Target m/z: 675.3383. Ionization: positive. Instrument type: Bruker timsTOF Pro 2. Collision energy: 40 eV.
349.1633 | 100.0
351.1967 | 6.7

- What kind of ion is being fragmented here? [2M+Na]+
- Exact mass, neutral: 326.1743
- What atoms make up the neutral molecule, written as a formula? C18H22N4O2
- Assigned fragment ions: 349.1633 C18H22N4NaO2+
